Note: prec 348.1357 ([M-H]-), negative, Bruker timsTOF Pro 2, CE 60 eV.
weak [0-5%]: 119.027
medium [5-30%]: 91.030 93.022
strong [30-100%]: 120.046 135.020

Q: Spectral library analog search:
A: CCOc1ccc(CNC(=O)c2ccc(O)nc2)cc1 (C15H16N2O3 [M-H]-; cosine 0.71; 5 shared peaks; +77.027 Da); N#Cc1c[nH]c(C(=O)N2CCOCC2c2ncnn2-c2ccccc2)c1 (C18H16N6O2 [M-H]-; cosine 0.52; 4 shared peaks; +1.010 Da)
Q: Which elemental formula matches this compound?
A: C20H19N3O3
Q: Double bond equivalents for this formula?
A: 13
Q: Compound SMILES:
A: CC(NC(=O)c1ccc(O)nc1)c1ccc(OCc2cccnc2)cc1
